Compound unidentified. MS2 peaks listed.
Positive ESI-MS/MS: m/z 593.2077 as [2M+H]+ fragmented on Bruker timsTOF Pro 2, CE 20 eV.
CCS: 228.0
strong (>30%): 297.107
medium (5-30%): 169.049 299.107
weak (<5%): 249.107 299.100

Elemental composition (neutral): C14H17FN2O2S
Inferred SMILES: CSCc1cc(F)ccc1CNC(=O)C1CCC(=O)N1
What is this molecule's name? (2R)-N-({4-fluoro-2-[(methylsulfanyl)methyl]phenyl}methyl)-5-oxopyrrolidine-2-carboxamide
